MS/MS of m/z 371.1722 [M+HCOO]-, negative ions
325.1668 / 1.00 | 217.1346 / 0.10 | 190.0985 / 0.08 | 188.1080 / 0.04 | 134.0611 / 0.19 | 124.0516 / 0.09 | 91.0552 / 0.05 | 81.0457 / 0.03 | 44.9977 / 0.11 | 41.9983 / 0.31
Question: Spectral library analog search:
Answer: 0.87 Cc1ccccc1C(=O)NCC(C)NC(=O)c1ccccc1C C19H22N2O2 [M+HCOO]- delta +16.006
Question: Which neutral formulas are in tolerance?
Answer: C18H22N4O2 (-0.9 ppm), C15H31FO2S2 (-2.9 ppm), C13H22F4N4O (+3.1 ppm); 17 CHNOPSFCl formulas within 5 ppm
Question: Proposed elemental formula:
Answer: C18H22N4O2
Question: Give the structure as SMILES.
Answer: Cc1cc(C(=O)N2CCC(NC(=O)c3ccccc3C)CC2)n[nH]1
Question: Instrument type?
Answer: Orbitrap ID-X, MSn scans merged into one pseudo-MS2
Question: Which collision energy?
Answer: stepped or merged NCE 15/20/40/60
